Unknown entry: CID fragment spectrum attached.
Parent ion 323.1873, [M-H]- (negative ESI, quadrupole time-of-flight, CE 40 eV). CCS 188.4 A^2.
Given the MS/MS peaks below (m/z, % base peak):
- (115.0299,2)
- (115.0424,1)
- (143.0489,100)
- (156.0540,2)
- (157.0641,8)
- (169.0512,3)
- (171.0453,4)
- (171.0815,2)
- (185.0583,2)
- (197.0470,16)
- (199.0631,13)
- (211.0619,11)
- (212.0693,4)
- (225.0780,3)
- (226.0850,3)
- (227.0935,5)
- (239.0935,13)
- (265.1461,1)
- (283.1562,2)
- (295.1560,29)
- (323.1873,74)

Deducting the [M-H]- adduct from the precursor gives 323.1873 + 1.0073 = 324.1946 Da.
How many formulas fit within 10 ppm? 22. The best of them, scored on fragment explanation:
C9H22F2N10O -0.1 ppm, 91%
C11H28N6O3S +0.7 ppm, 83%
C19H24N4O -1.3 ppm, 97%
Selected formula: C19H24N4O (error -1.3 ppm, RDBE 10).
Fragment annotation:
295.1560 C17H19N4O-, loss of ethylene (C2H4)
239.0935 C13H11N4O-, loss of C6H12
211.0619 C11H7N4O-, loss of C8H16
199.0631 C10H7N4O-, loss of C9H16
197.0470 C10H5N4O-, loss of C9H18
157.0641 C11H9O-, loss of C8H14N4
143.0489 C10H7O-, loss of C9H16N4
Parts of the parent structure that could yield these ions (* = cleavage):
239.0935 *CN(C(=O)c1cccc(-c2ncn[nH]2)c1)C1CC1
199.0631 *CN(*)C(=O)c1cccc(-c2ncn[nH]2)c1
197.0470 *CN(*)C(=O)c1cccc(-c2ncn[nH]2)c1
Best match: C1CCC(CN(C(=O)c2cccc(-c3ncn[nH]3)c2)C2CC2)CC1 [C19H24N4O]
